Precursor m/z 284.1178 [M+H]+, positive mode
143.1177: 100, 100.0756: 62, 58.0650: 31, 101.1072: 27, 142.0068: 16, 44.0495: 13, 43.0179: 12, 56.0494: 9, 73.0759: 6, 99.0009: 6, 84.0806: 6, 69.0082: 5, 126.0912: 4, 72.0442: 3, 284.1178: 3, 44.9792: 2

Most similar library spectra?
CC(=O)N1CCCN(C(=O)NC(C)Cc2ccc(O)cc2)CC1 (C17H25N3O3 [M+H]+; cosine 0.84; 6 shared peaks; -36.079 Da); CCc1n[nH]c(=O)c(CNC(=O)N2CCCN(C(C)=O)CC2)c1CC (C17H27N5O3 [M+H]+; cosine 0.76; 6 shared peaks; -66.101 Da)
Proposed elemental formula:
C11H17N5O2S
Structural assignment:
CC(=O)N1CCCN(C(=O)Nc2nnc(C)s2)CC1
Which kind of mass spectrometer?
Orbitrap ID-X, MSn scans merged into one pseudo-MS2
Which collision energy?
stepped or merged NCE 15/20/40/60
